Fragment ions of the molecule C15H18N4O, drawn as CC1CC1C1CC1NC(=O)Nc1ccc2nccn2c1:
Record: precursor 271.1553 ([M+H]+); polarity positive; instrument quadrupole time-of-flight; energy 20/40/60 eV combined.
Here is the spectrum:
#1 91.030  5 C5H3N2+
#2 117.045  3 C7H5N2+
#3 119.025  15
#4 134.072  5 C7H8N3+
#5 160.051  100 C8H6N3O+
#6 271.156  22 C15H19N4O+
Ion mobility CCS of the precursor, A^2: 169.6
